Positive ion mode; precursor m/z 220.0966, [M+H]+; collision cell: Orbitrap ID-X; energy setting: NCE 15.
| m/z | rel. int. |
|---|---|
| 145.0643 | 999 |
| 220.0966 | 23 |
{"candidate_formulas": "C10H15F2NS (0.0 ppm), C12H13NO3 (-1.0 ppm), C7H14ClN5O (+2.9 ppm), C7H13F4NO2 (+4.9 ppm); 5 CHNOPSFCl formulas within 5 ppm", "formula": "C12H13NO3", "rdbe": "7", "name": "2-(2,3-dihydro-1H-inden-5-ylformamido)acetic acid", "smiles": "O=C(O)CNC(=O)c1ccc2c(c1)CCC2"}
